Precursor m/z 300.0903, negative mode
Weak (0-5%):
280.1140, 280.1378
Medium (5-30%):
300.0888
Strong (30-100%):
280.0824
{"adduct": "[M-H]-", "neutral_mass": "301.0975", "formula": "C14H12FN5O2", "name": "2-fluoro-N-(7-hydroxy-5,6-dimethyl[1,2,4]triazolo[1,5-a]pyrimidin-2-yl)benzamide", "smiles": "Cc1nc2nc(NC(=O)c3ccccc3F)[nH]n2c(=O)c1C", "instrument": "Orbitrap ID-X", "collision_energy": "NCE 20%"}
